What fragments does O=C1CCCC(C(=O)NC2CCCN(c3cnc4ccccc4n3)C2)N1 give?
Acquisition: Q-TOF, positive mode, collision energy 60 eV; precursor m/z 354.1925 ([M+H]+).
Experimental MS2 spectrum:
98.060 19
129.045 85
131.061 22
158.072 60
170.072 24
183.080 19
184.088 100
212.119 65
Ion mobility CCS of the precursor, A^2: 185.6
